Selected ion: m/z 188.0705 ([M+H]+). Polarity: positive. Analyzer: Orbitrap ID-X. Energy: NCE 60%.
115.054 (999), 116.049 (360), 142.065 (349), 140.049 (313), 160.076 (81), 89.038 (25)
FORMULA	C11H9NO2
PRECURSOR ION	C11H10NO2+
FRAGMENTS	160.076 C10H10NO+, 142.065 C10H8N+, 140.049 C10H6N+
RDBE	8
SMILES	Cc1cc(C(=O)O)nc2ccccc12
NAME	4-methylquinoline-2-carboxylic acid
